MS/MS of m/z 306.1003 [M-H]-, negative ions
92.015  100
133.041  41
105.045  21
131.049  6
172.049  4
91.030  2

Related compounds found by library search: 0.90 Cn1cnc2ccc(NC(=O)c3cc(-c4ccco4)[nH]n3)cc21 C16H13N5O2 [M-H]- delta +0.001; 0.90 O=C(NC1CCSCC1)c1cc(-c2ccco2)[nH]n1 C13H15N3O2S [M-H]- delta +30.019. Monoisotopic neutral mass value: 307.1069. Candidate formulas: C16H13N5O2 (+2.1 ppm), C14H18N3O3P (-3.3 ppm), C10H20F3NO4S (+3.5 ppm), C15H17NO6 (+6.5 ppm), C13H23ClNO3P (-9.2 ppm); 40 CHNOPSFCl formulas within 10 ppm. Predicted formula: C16H13N5O2. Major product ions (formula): 133.041 C7H5N2O-; 105.045 C6H5N2-. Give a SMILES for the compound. Cn1cnc2cc(NC(=O)c3cc(-c4ccco4)[nH]n3)ccc21. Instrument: Bruker timsTOF Pro 2. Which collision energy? 40 eV. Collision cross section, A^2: 179.4.
